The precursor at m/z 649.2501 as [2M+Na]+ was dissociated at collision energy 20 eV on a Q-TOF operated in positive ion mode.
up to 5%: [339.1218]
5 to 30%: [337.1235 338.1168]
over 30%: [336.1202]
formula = C13H20ClN5O2
rdbe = 6
